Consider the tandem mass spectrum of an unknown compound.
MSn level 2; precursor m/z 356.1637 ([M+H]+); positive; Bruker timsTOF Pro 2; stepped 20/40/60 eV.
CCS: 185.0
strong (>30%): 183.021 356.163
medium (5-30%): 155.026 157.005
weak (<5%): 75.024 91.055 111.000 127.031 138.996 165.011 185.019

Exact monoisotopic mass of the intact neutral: 355.1550. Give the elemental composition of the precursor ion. C18H27ClNO4+. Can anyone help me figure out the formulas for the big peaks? 183.021 C9H8ClO2+; 157.005 C7H6ClO2+; 155.026 C8H8ClO+; 111.000 C6H4Cl+; 91.055 C7H7+. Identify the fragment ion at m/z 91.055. C7H7+. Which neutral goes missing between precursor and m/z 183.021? C9H19NO2. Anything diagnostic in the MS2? 91.055 = benzyl/tropylium. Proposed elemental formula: C18H26ClNO4. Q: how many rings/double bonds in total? 6. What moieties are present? alcohol, tertiary amine, benzene ring, piperidine, aryl chloride. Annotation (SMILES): OCCC1(CCO)CCN(Cc2cc3c(cc2Cl)OCCO3)CC1.
